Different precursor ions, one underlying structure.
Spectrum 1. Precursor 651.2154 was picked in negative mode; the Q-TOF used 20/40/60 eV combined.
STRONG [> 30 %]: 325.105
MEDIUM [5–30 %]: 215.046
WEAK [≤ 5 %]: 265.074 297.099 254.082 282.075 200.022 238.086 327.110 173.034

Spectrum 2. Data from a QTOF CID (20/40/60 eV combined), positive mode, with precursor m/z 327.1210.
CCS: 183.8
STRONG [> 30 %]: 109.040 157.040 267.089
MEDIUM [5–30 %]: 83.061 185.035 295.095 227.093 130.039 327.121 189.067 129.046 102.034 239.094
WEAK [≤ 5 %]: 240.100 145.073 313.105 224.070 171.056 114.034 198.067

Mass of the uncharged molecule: 326.1113 from 651.2154 as [2M-H]-; 326.1137 from 327.1210 as [M+H]+.
Formula	C15H14N6O3
Fragments	from the [M+H]+ precursor, 295.095 C14H11N6O2+, 185.035 C10H5N2O2+, 157.040 C9H5N2O+, 109.040 C5H5N2O+, 83.061 C4H7N2+
Smiles	COC(=O)c1cn(-c2cccc(NC(=O)c3ccnn3C)c2)nn1
